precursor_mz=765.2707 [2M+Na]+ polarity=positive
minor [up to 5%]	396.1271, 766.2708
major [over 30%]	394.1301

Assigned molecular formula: C17H25NO6S
Deduce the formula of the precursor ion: C34H50N2NaO12S2+
Which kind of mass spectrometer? Bruker timsTOF Pro 2
Energy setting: 20 eV
CCS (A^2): 277.5
